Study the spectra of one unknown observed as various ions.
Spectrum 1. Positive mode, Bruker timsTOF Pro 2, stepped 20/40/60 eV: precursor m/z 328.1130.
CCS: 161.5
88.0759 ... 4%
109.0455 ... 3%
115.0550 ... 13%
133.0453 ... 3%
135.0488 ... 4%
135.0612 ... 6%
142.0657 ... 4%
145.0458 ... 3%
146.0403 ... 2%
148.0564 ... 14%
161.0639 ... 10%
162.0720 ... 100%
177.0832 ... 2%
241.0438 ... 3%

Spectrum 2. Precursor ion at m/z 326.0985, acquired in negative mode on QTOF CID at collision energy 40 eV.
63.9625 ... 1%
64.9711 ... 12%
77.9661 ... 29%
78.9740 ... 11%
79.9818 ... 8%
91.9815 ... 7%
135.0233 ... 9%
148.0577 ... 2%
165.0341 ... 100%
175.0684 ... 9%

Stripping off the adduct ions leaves 327.1057 from 328.1130 as [M+H]+; 327.1058 from 326.0985 as [M-H]-.
formula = C14H18FN3O3S
fragments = from the [M-H]- precursor, 175.0684 C10H8FN2-; 165.0341 C4H9N2O3S-; 78.9740 HNO2S-; 77.9661 NO2S-; 64.9711 HO2S-
smiles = O=S(=O)(NCCc1c[nH]c2cc(F)ccc12)N1CCOCC1
